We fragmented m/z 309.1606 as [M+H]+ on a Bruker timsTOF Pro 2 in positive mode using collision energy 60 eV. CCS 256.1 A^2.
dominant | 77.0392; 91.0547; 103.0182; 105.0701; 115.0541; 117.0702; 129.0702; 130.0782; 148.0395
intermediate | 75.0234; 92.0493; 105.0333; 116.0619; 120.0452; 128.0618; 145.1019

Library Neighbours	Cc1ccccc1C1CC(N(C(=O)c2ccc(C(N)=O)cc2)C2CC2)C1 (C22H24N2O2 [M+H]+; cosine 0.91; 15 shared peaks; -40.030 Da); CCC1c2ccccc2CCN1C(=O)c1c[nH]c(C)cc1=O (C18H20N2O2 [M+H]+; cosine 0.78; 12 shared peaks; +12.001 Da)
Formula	C19H20N2O2
Precursor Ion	C19H21N2O2+
Smiles	CC1(NC(=O)c2ccc(C(N)=O)cc2)CCc2ccccc2C1
Name	N1-(2-methyl-1,2,3,4-tetrahydronaphthalen-2-yl)benzene-1,4-dicarboxamide
